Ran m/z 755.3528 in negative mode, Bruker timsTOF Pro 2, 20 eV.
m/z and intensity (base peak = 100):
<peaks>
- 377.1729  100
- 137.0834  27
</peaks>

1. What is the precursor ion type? [2M-H]-
2. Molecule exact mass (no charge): 378.1804
3. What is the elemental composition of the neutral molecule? C20H22N6O2
4. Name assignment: N-[6-(2,3-dimethylphenoxy)pyridin-3-yl]-3-(4H-1,2,4-triazol-3-yl)pyrrolidine-1-carboxamide
5. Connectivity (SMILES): Cc1cccc(Oc2ccc(NC(=O)N3CCC(c4nnc[nH]4)C3)cn2)c1C
